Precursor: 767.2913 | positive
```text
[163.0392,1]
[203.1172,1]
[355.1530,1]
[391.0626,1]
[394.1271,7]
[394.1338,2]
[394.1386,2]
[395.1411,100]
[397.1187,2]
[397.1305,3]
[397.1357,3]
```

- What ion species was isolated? [2M+Na]+
- Empirical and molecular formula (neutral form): C20H24N2O3S
- Give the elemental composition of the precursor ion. C40H48N4NaO6S2+
- Any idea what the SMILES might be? CCCN1C(=O)CCc2cc(NS(=O)(=O)c3ccc(C)c(C)c3)ccc21
- Which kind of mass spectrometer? Bruker timsTOF Pro 2
- Collision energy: 40 eV
- CCS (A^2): 286.1
